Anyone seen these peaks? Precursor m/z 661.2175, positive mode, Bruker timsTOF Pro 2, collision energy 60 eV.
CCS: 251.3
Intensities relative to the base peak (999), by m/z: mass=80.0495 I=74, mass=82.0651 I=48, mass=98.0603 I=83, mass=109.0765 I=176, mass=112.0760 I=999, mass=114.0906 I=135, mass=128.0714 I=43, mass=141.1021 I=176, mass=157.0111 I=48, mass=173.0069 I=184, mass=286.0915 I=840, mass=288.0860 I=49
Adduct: [2M+H]+
Neutral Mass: 330.1050
Formula: C14H19FN2O4S
Precursor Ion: C28H39F2N4O8S2+
Smiles: COCC1(C(N)=O)CCCN1S(=O)(=O)c1ccc(C)cc1F
